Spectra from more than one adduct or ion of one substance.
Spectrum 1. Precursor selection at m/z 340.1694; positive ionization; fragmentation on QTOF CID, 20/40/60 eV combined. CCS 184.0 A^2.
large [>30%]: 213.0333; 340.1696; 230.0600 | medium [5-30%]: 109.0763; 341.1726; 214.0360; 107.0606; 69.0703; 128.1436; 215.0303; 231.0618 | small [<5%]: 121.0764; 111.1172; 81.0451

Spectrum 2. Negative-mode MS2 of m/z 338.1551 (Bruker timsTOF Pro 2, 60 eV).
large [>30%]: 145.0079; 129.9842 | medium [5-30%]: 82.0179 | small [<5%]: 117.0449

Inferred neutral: 339.1621 from 340.1694 as [M+H]+, 339.1624 from 338.1551 as [M-H]-
formula: C16H25N3O3S
fragments: from the [M-H]- precursor, 145.0079 C4H5N2O2S-; 129.9842 C3H2N2O2S-
smiles: C1CCCCCC(NC(=O)CS(=O)(=O)c2nccn2C2CC2)C1
name: N-cyclooctyl-2-[(1-cyclopropyl-1H-imidazol-2-yl)sulfonyl]acetamide
